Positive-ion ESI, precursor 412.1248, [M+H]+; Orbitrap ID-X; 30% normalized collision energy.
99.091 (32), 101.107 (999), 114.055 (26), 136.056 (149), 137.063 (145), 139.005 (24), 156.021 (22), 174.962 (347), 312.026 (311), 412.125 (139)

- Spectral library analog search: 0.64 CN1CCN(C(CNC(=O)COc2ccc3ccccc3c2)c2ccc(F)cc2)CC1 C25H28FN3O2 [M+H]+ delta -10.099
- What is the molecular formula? C19H23ClFN3O2S
- MS2 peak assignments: 312.026 C14H12ClFNO2S+; 174.962 C6H4ClO2S+; 136.056 C8H7FN+; 101.107 C5H13N2+; 99.091 C5H11N2+
- Structure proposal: CN1CCN(C(CNS(=O)(=O)c2ccc(Cl)cc2)c2ccc(F)cc2)CC1
